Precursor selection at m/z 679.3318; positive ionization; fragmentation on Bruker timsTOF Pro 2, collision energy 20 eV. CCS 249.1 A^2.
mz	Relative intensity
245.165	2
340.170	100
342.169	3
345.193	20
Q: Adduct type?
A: [2M+H]+
Q: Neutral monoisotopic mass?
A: 339.1617
Q: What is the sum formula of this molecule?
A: C16H25N3O3S
Q: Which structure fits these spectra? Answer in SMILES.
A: CNS(=O)(=O)Cc1ccc(CNC(=O)N2CCCCCC2)cc1
